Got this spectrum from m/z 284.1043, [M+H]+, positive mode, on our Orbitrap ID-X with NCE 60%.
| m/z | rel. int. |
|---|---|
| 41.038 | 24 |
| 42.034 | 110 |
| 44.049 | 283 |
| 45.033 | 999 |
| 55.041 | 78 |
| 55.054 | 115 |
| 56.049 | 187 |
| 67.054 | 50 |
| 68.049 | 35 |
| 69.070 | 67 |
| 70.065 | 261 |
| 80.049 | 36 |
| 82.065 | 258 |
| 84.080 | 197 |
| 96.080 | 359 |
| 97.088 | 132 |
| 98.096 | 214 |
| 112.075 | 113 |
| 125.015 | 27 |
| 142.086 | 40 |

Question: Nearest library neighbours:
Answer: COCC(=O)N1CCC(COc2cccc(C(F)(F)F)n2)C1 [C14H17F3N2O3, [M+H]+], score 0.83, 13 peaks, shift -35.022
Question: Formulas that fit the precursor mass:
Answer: C9H19Cl2N5O (+1.3 ppm), C14H18ClNO3 (-1.8 ppm), C8H19ClN5O2P (+1.9 ppm); 14 CHNOPSFCl formulas within 5 ppm
Question: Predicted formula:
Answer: C14H18ClNO3
Question: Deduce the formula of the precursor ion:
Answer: C14H19ClNO3+
Question: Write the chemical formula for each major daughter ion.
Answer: 98.096 C6H12N+, 96.080 C6H10N+, 84.080 C5H10N+, 82.065 C5H8N+, 70.065 C4H8N+, 56.049 C3H6N+, 45.033 C2H5O+, 44.049 C2H6N+
Question: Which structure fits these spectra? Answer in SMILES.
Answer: COCC(=O)N1CCC(Oc2ccccc2Cl)CC1
Question: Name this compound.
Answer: 1-[4-(2-chlorophenoxy)piperidin-1-yl]-2-methoxyethan-1-one
